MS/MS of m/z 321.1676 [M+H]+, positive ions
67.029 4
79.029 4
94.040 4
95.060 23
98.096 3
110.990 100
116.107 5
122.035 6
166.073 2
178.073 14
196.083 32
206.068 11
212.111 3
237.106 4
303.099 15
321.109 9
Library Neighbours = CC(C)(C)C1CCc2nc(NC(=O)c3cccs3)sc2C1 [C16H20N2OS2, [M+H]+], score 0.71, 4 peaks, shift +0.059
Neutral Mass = 320.1597
Formula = C14H20N6O3
Instrument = Orbitrap ID-X
Collision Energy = 45% (normalized)
